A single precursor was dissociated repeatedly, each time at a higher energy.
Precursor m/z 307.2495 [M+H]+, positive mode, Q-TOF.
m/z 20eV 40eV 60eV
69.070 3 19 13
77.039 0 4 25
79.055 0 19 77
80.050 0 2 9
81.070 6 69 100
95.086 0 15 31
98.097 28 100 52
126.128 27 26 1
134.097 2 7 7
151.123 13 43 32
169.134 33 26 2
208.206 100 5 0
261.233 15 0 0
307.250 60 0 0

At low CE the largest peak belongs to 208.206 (C14H26N+); by high CE, 81.070 (C6H9+) is largest.
1. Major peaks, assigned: 208.206 C14H26N+; 126.128 C8H16N+; 98.097 C6H12N+; 95.086 C7H11+; 81.070 C6H9+; 79.055 C6H7+; 77.039 C6H5+; 69.070 C5H9+
2. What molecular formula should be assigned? C17H30N4O
3. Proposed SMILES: CC(C)=CCCC(C)NC1CCCCC1n1cc(CO)nn1
4. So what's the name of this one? {1-[(1R,2S)-2-[(6-methylhept-5-en-2-yl)amino]cyclohexyl]-1H-1,2,3-triazol-4-yl}methanol
